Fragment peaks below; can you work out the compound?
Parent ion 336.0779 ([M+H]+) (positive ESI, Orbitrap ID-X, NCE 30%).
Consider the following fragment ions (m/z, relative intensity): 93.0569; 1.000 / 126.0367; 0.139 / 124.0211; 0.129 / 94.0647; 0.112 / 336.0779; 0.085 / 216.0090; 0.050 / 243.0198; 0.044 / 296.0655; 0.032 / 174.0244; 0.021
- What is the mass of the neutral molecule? 335.0704
- Parent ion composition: C16H13F3N3S+
- Lost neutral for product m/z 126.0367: C10H5F3N2
- Best-fit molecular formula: C16H12F3N3S
- Functional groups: aniline nitrogen, nitrile, thioether, benzene ring, trifluoromethyl
- Annotation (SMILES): c1(C(C#N)=C(N)Sc2ccc(N)cc2)ccccc1C(F)(F)F
- Compound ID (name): Benzeneacetonitrile, .alpha.-[amino[(4-aminophenyl)thio]methylene]-2-(trifluoromethyl)-
